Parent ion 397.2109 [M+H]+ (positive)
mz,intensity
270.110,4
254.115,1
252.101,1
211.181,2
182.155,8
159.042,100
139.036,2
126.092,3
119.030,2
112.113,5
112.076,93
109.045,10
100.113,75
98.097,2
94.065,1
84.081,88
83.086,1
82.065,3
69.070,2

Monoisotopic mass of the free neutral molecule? 396.2025
Formula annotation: C21H27F3N2O2
Assign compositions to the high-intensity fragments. 159.042 C8H6F3+, 112.076 C6H10NO+, 109.045 C7H6F+, 100.113 C6H14N+, 84.081 C5H10N+
Any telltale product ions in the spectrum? 84.081 = tetrahydropyridinium (piperidine type)
Detected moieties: amide, benzene ring, piperidine, trifluoromethyl
Structure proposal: CC1CCN(C(=O)C2CCCN(C(=O)Cc3cccc(C(F)(F)F)c3)C2)CC1
What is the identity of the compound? 1-[3-(4-methylpiperidine-1-carbonyl)piperidin-1-yl]-2-[3-(trifluoromethyl)phenyl]ethan-1-one
Instrument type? Bruker timsTOF Pro 2
Collision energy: 60 eV
CCS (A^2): 187.4
